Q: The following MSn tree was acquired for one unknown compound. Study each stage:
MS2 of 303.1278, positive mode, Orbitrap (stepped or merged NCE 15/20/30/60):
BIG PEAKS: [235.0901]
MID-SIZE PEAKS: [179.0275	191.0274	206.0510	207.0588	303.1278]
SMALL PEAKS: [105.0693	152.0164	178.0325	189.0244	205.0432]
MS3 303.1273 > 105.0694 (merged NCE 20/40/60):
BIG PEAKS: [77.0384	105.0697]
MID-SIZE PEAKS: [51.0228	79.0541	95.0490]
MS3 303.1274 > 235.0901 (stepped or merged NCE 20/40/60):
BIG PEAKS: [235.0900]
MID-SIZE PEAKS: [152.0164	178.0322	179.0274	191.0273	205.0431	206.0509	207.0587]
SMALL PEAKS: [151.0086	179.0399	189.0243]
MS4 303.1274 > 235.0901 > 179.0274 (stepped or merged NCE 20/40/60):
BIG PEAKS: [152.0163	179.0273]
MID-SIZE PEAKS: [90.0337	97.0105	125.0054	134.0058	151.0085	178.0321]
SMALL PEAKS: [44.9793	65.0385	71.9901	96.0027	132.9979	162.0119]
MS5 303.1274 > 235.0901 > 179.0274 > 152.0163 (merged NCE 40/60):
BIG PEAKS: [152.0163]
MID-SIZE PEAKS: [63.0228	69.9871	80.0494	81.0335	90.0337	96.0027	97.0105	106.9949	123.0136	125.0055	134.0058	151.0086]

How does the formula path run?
C15H19N4OS+ -(C3H4N2)-> C12H15N2OS+ -(C4H8)-> C8H7N2OS+ -(CHN)-> C7H6NOS+
Which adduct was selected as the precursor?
[M+H]+
Candidate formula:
C15H18N4OS
Tentative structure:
CCOc1cccc2sc(NCCCn3ccnc3)nc12
